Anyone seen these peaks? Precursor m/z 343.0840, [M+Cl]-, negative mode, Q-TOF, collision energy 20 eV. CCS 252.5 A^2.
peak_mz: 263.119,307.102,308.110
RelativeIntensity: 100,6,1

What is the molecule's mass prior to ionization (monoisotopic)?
308.1161
Formulas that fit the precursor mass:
C11H21FN4OS2 (+1.7 ppm), C14H20F3O2P (-2.3 ppm), C11H21N2O6P (+2.8 ppm), C18H16N2O3 (-4.8 ppm), C10H18ClFN6O2 (-5.8 ppm); 41 CHNOPSFCl formulas within 10 ppm
Proposed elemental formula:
C18H16N2O3
Substance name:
2-{3-[2-(1H-indol-3-yl)acetamido]phenyl}acetic acid
Elucidated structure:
O=C(O)Cc1cccc(NC(=O)Cc2c[nH]c3ccccc23)c1
